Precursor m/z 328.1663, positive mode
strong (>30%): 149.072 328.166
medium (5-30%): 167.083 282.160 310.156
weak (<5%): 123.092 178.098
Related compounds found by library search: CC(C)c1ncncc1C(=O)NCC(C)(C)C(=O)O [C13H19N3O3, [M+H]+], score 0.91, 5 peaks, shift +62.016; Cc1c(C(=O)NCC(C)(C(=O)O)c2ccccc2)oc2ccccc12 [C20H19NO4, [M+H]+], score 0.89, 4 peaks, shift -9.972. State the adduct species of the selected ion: [M+H]+. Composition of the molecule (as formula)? C18H21N3O3. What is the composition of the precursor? C18H22N3O3+. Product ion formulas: 310.156 C18H20N3O2+, 282.160 C17H20N3O+, 149.072 C8H9N2O+. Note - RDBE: 10. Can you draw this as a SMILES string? O=C(O)C(C)(CNC(=O)c1cnn2c1CCCC2)c1ccccc1. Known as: 2-methyl-2-phenyl-3-({4H,5H,6H,7H-pyrazolo[1,5-a]pyridin-3-yl}formamido)propanoic acid. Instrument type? Bruker timsTOF Pro 2. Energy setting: 20 eV. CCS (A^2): 177.8.
